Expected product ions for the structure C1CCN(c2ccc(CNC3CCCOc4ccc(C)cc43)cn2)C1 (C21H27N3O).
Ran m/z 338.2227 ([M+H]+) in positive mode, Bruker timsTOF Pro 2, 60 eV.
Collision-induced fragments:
dominant (> 30 %): 107.062 [C6H7N2+]; 133.078 [C8H9N2+]; 163.124 [C10H15N2+]
intermediate (5–30 %): 121.075 [C7H9N2+]; 161.106; 176.119 [C10H14N3+]
